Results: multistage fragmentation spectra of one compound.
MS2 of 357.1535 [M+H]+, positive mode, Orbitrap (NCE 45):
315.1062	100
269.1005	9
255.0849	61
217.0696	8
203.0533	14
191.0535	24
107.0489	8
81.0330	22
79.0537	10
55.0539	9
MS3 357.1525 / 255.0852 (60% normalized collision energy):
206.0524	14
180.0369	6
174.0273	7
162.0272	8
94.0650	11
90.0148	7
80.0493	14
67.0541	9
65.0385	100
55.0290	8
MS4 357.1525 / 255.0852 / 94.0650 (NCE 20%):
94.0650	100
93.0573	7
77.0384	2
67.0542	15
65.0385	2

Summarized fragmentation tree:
C16H20F3N4O2+, minus C5H10O2 gives C11H10F3N4+, minus C5H2F3N3 gives C6H8N+
FORMULA	C16H19F3N4O2
CLASS	Organic nitrogen compounds > Organonitrogen compounds > Amines
NAME	Ketohexokinase inhibitor 1
SMILES	C(C(=O)O)C1C2CN(c3cc(C(F)(F)F)nc(N4CCC4C)n3)CC12
